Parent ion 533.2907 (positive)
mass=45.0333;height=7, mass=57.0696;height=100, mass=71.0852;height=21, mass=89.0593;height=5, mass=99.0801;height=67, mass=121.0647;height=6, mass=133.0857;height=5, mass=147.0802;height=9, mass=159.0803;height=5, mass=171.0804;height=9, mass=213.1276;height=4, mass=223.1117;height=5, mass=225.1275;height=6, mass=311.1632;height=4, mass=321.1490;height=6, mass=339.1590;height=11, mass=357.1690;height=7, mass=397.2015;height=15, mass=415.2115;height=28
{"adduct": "[M+H]+", "formula": "C30H41FO7", "class": "Lipids and lipid-like molecules > Steroids and steroid derivatives > Pregnane steroids", "smiles": "CC(C)(C)CC(=O)OCC(=O)C12OC(C)(C)OC1CC1C3CCC4=CC(=O)C=CC4(C)C3(F)C(O)CC12C", "name": "Triamcinolone hexacetonide", "instrument": "Orbitrap ID-X", "collision_energy": "NCE 15/20/60 merged"}
